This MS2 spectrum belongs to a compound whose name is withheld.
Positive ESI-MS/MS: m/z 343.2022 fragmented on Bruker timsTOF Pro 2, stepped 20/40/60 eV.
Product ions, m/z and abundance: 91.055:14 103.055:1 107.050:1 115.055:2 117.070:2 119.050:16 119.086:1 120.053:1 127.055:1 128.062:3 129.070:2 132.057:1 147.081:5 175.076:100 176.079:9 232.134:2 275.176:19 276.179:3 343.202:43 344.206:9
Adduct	[M+H]+
Formula	C20H26N2O3
Smiles	O=C(c1cccc(C2CCOC2)c1)N1CCCN(C(=O)C2CC2)CC1
Name	1-cyclopropanecarbonyl-4-[3-(oxolan-3-yl)benzoyl]-1,4-diazepane
